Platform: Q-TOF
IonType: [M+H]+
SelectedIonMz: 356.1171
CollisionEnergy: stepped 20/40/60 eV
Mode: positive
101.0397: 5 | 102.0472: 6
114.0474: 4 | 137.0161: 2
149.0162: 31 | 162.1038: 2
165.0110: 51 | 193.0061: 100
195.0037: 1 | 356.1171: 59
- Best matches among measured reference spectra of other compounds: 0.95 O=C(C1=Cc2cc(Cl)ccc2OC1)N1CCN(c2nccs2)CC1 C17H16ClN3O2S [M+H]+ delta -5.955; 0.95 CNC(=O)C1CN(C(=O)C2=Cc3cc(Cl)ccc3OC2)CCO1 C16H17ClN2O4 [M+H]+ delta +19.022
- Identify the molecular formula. C19H18ClN3O2
- What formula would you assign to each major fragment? 193.0061 C10H6ClO2+, 165.0110 C9H6ClO+, 149.0162 C9H6Cl+, 114.0474 C9H6+, 102.0472 C8H6+, 101.0397 C8H5+
- Structural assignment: O=C(C1=Cc2cc(Cl)ccc2OC1)N1CCN(c2ccccn2)CC1
